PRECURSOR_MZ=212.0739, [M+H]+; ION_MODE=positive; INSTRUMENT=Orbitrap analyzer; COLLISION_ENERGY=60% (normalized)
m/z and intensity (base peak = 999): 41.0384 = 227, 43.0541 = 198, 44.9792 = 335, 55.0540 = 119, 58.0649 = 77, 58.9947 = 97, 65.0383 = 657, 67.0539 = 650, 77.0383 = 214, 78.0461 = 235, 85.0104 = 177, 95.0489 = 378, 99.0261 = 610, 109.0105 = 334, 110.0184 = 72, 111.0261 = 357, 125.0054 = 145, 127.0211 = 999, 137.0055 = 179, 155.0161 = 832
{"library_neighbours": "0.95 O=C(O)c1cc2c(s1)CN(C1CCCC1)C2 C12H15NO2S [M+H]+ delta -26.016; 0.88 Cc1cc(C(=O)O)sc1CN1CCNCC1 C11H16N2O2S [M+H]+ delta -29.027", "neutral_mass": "211.0667", "candidate_formulas": "C10H13NO2S (-0.4 ppm), C8H7F2N5 (-1.6 ppm), C5H14ClN5S (+3.7 ppm), C7H11F2NO4 (+4.8 ppm)", "formula": "C10H13NO2S", "groups": "carboxylic acid; tertiary amine; thiophene", "smiles": "CC(C)N1Cc2cc(C(=O)O)sc2C1"}
